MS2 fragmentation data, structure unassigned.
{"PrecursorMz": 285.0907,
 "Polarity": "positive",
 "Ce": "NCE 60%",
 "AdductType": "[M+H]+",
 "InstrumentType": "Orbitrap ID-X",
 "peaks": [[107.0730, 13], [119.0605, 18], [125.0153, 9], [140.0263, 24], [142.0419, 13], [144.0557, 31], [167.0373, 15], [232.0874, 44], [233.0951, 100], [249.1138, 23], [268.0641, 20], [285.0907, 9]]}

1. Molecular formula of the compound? C15H13ClN4
2. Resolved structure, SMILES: Cc1ccc(Nc2nc(N)c3ccccc3n2)cc1Cl
3. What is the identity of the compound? RPW-24
